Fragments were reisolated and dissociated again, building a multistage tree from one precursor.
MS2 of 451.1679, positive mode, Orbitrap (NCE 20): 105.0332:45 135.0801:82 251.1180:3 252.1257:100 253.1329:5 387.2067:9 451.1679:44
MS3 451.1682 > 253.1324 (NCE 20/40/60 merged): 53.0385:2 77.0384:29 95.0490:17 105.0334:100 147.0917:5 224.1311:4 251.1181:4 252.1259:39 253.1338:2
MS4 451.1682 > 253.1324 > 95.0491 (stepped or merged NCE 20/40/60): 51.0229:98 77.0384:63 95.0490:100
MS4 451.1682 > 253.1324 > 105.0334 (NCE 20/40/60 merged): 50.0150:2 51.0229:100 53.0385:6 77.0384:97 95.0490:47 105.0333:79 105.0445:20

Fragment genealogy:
C25H27N2O4S+ -(C9H10O3S)-> C16H17N2O+ -(C10H10N2)-> C6H7O+
C25H27N2O4S+ -(C9H10O3S)-> C16H17N2O+ -(C9H12N2)-> C7H5O+
What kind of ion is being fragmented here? [M+H]+. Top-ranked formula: C25H26N2O4S. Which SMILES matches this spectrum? COc1ccc(CCS(=O)(=O)Nc2ccc3c(c2)N(C(=O)c2ccccc2)CCC3)cc1.
